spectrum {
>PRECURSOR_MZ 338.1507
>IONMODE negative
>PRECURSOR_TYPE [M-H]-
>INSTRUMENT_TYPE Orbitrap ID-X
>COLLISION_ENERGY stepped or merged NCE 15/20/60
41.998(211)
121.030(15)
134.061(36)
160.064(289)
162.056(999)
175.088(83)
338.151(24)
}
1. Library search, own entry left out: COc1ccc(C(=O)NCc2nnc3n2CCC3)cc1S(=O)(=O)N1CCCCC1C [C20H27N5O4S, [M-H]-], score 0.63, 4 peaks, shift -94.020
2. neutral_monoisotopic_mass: 339.1583
3. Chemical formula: C19H21N3O3
4. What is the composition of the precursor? C19H20N3O3-
5. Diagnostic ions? 41.998 = cyanate
6. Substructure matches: lactam, alcohol, urea, benzene ring
7. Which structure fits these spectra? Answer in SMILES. CN1C(=O)CCc2cc(NC(=O)NCC(O)c3ccccc3)ccc21
